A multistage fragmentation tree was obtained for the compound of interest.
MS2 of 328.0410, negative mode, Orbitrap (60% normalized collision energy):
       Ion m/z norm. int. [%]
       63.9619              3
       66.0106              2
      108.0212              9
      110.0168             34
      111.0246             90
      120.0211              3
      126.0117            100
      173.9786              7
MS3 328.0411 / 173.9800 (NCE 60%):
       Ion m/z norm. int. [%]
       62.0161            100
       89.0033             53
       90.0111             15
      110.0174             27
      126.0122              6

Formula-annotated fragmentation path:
C12H11FN3O5S-, minus C6H8N3O2 gives C6H3FO3S-
By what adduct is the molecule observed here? [M-H]-. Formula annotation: C12H12FN3O5S. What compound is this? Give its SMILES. Cn1ccc(NS(=O)(=O)c2ccc(OCC(=O)O)c(F)c2)n1.
